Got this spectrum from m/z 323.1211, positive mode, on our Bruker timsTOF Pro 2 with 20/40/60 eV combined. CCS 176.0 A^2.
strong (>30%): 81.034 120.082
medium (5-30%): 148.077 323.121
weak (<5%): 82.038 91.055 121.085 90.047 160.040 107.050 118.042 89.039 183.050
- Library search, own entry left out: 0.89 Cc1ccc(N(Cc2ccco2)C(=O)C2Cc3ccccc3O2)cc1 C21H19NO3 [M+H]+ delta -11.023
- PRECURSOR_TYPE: [M+H]+
- Possible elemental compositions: C19H18N2OS (-0.5 ppm), C18H20ClFO2 (+0.7 ppm), C7H18F3N6O3P (+2.5 ppm), C16H16F2N2O3 (+2.9 ppm); 61 CHNOPSFCl formulas within 10 ppm
- Formula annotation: C16H16F2N2O3
- Predicted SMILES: CNC(=O)c1ccc(CN(Cc2ccco2)C(=O)C(F)F)cc1
- Name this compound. 4-({2,2-difluoro-N-[(furan-2-yl)methyl]acetamido}methyl)-N-methylbenzamide
